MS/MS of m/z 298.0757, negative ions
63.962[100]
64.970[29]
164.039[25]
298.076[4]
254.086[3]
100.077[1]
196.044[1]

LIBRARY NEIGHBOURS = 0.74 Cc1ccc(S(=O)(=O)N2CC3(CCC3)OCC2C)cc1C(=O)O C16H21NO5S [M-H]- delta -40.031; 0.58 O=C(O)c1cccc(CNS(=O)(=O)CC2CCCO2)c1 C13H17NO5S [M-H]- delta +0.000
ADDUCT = [M-H]-
FORMULA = C13H17NO5S
NEUTRAL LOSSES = CO2 (carbon dioxide) to 254.086
SMILES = Cc1c(C(=O)O)cccc1S(=O)(=O)N1CCOC(C)C1
INSTRUMENT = Orbitrap ID-X, MSn scans merged into one pseudo-MS2
COLLISION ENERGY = merged NCE 20/30/40/60
